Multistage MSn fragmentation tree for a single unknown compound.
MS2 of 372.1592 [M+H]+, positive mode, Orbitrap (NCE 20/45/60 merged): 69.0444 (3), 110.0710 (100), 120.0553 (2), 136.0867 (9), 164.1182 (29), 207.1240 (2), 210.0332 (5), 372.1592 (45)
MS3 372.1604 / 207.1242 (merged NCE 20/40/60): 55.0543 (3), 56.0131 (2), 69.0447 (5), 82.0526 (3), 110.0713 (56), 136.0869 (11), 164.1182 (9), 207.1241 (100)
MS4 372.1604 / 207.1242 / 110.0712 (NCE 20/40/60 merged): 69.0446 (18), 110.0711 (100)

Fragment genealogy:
C17H22N7OS+, minus C7H7N3S gives C10H15N4O+, minus C5H7NO gives C5H8N3+
What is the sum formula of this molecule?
C17H21N7OS
Canonical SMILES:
n1(C)ccnc1N1CCC(NC(=O)c2csc(-c3cnn(C)c3)n2)CC1
